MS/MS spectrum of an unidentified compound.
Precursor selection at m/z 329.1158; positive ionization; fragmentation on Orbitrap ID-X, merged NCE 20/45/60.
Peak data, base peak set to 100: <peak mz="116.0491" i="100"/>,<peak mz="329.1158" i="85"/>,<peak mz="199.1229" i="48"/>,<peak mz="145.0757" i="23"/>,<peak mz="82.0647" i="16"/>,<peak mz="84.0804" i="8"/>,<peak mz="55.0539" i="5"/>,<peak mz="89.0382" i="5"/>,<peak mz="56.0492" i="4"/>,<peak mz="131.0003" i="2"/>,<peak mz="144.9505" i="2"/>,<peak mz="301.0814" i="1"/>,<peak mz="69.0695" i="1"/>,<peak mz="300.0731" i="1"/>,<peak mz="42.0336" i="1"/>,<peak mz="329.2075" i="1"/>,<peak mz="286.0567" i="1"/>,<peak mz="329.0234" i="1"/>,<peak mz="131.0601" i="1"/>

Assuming [M+H]+, subtracting the adduct gives 329.1158 - 1.0073 = 328.1085 Da for the neutral.
Mass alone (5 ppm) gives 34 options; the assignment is C17H17ClN4O, error -1.7 ppm, RDBE 11.
Breaking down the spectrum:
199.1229 C13H15N2+, loss of C4H3ClN2O
145.0757 C9H9N2+, loss of C8H9ClN2O
116.0491 C8H6N+, loss of C9H12ClN3O
89.0382 C7H5+, loss of C10H13ClN4O
84.0804 C5H10N+, loss of C12H8ClN3O; tetrahydropyridinium (piperidine type)
82.0647 C5H8N+, loss of C12H10ClN3O
56.0492 C3H6N+, loss of C14H12ClN3O
55.0539 C4H7+, loss of C13H11ClN4O
Fragmentation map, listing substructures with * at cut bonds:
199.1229 *C1CCN(Cc2cccc(C#N)c2)CC1
116.0491 *Cc1cccc(C#N)c1
89.0382 *Cc1cccc(*)c1
84.0804 *C1CCN(*)CC1
The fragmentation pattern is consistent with N#Cc1cccc(CN2CCC(Oc3ncc(Cl)cn3)CC2)c1, formula C17H17ClN4O.
